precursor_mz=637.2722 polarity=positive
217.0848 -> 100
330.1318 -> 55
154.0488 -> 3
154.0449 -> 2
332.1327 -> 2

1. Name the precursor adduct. [2M+Na]+
2. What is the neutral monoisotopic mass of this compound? 307.1420
3. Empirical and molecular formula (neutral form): C16H21NO5
4. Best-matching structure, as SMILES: Cc1ccc(OCCC(=O)N2CCOCC2C(=O)O)cc1C
5. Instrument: Bruker timsTOF Pro 2
6. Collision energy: 60 eV
7. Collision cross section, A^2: 236.9
